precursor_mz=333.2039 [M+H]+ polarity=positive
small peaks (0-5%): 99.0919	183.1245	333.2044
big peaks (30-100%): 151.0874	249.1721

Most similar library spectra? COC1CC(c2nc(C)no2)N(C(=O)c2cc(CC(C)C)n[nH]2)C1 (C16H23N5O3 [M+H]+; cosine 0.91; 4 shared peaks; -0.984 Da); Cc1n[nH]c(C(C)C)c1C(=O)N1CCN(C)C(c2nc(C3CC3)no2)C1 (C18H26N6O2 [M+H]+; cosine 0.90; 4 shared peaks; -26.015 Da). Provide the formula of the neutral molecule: C16H24N6O2. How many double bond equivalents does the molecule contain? 8. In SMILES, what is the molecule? Cc1noc(C2CN(C(=O)c3c(C)n[nH]c3C(C)C)CCN2C)n1. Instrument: Bruker timsTOF Pro 2. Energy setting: 20 eV. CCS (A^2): 180.0.
